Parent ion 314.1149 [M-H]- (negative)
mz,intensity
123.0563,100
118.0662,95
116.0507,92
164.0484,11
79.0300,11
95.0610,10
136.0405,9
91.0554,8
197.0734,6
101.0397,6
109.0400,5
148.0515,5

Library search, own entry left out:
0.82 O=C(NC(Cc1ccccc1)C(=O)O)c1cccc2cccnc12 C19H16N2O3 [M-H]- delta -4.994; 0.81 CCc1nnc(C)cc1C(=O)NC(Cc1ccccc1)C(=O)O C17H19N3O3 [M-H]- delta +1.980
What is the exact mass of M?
315.1219
Formula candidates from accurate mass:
C16H17N3O4 (+0.9 ppm), C11H26ClN3OS2 (+5.1 ppm), C16H17F4NO (-7.8 ppm), C16H18ClN5 (-9.2 ppm); 44 CHNOPSFCl formulas within 10 ppm
Suggest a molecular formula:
C16H17N3O4
Fragment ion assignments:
164.0484 C7H6N3O2-, 136.0405 C7H6NO2-, 123.0563 C6H7N2O-, 118.0662 C8H8N-, 116.0507 C8H6N-, 95.0610 C5H7N2-, 91.0554 C7H7-, 79.0300 C4H3N2-
What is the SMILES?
Cc1n[nH]c(=O)c(C(=O)NC(Cc2ccccc2)C(=O)O)c1C
Instrument:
Bruker timsTOF Pro 2
Collision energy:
60 eV
Collision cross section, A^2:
173.1
